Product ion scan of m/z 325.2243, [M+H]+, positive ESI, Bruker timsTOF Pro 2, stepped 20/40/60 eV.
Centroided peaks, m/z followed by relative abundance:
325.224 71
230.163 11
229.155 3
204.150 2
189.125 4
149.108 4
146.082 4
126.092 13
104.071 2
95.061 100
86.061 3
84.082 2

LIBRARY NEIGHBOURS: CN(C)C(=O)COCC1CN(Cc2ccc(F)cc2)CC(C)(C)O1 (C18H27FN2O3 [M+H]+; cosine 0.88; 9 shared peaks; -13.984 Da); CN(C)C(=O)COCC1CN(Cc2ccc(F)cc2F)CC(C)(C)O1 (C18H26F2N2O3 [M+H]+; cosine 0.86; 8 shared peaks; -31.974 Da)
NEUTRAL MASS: 324.2161
FORMULA: C16H28N4O3
PRECURSOR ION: C16H29N4O3+
FRAGMENTS: 149.108 C9H13N2+, 126.092 C7H12NO+, 95.061 C5H7N2+
GROUPS: amide, tertiary amine, morpholine, pyrazole
SMILES: CN(C)C(=O)COCC1CN(Cc2ccnn2C)CC(C)(C)O1
NAME: 2-({6,6-dimethyl-4-[(1-methyl-1H-pyrazol-5-yl)methyl]morpholin-2-yl}methoxy)-N,N-dimethylacetamide
